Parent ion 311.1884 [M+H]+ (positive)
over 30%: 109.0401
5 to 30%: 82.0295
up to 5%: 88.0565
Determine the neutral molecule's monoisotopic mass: 310.1805. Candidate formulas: C15H23FN4O2 (+2.0 ppm), C15H31FOS2 (+3.5 ppm), C14H28ClFN2O2 (-3.9 ppm); 22 CHNOPSFCl formulas within 10 ppm. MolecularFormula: C15H23FN4O2. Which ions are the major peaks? 109.0401 C5H5N2O+, 88.0565 C4H7FN+. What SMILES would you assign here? CCC(CC)n1ncc(C(=O)N2CC(F)CC2C(N)=O)c1C. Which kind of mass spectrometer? Bruker timsTOF Pro 2. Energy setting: 60 eV. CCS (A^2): 174.0.
